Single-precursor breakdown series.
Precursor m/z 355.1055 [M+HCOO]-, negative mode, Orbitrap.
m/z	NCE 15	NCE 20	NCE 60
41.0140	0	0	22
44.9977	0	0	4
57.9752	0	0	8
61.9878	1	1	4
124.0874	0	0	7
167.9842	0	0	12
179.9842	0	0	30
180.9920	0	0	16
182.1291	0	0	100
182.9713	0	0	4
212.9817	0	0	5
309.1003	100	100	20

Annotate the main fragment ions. 309.1003 C11H16F3N4OS-, 179.9842 C4HF3N3S-, 167.9842 C3HF3N3S-. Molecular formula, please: C11H17F3N4OS. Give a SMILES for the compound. CC1(C)CN(CCNc2nc(C(F)(F)F)ns2)CCO1.
